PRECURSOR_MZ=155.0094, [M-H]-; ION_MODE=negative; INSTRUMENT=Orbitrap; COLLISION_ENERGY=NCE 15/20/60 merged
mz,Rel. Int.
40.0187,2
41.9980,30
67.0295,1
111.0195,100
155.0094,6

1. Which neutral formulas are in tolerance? C3H6F2N2OS (-1.4 ppm), C5H4N2O4 (-2.8 ppm)
2. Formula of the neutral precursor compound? C5H4N2O4
3. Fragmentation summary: 111.0195 C4H3N2O2-; 41.9980 CNO-
4. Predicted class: Organoheterocyclic compounds > Diazines > Pyrimidines and pyrimidine derivatives
5. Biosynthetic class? Alkaloids / Pseudoalkaloids
6. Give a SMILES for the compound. O=C(O)c1cc(=O)[nH]c(=O)[nH]1
7. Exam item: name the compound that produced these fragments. Orotate
8. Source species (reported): Homo sapiens
